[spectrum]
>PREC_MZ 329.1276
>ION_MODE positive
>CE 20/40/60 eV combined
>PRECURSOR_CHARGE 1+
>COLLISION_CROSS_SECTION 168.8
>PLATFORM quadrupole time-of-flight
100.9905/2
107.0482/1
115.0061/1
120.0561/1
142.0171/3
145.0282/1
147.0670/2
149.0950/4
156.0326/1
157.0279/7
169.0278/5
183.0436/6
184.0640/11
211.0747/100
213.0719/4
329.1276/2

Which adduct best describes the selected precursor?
[M+H]+
neutral_monoisotopic_mass:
328.1203
Write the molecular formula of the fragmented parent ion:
C16H18ClN6+
Assigned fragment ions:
211.0747 C9H12ClN4+; 184.0640 C8H11ClN3+; 183.0436 C7H8ClN4+; 169.0278 C6H6ClN4+; 157.0279 C5H6ClN4+
m/z 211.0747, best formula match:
C9H12ClN4+
What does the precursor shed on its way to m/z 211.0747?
C7H6N2
Which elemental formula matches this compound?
C16H17ClN6
Rings/DBs:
11
Can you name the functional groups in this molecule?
aniline nitrogen; benzene ring; pyrrolidine; imidazole; pyrimidine; aryl chloride
Structure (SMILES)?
Nc1ncnc(N2CCCC2Cn2cnc3ccccc32)c1Cl
